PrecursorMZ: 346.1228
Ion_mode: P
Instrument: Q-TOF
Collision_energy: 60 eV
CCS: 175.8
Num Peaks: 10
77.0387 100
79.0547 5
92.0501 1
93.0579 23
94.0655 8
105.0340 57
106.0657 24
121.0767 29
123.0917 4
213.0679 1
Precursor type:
[M+H]+
Elemental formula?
C17H19N3O3S
Canonical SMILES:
Cc1ccc(CNS(=O)(=O)C2CN(C(=O)c3ccccc3)C2)cn1
